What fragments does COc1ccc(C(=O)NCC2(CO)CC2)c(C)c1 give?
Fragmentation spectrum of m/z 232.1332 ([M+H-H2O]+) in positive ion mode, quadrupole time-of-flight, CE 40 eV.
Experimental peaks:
65.039;20 [C5H5+] | 77.039;161 [C6H5+] | 78.046;74 [C6H6+] | 91.054;415 [C7H7+] | 106.042;49 [C7H6O+] | 121.065;864 [C8H9O+] | 149.060;1000 [C9H9O2+]
